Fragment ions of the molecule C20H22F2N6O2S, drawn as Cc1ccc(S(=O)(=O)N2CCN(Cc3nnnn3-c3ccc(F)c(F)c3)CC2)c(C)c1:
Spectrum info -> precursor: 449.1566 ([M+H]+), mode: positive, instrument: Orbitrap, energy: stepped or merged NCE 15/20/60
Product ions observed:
Big peaks (> 30 %): 267.116 / 97.076
Mid-size peaks (5–30 %): 105.069 / 56.049
Small peaks (≤ 5 %): 98.083 / 123.080 / 83.060 / 133.076
